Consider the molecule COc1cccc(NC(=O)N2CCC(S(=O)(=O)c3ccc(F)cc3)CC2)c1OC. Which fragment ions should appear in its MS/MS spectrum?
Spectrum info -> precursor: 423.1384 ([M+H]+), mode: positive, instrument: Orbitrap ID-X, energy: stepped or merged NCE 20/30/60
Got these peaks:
Mz: 67.0539 | height: 35 / Mz: 123.0351 | height: 21 / Mz: 142.9960 | height: 42 / Mz: 161.0066 | height: 28 / Mz: 244.0802 | height: 18 / Mz: 270.0596 | height: 28 / Mz: 288.0700 | height: 100 / Mz: 423.1379 | height: 18
